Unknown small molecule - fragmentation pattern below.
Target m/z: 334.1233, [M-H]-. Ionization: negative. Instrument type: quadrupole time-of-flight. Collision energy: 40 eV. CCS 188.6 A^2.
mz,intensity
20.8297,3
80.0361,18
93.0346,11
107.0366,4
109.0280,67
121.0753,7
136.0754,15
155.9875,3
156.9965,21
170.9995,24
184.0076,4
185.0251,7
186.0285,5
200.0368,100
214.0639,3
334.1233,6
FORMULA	C16H21N3O3S
SMILES	CCOc1cccc(S(=O)(=O)NCC2CCn3ccnc3C2)c1
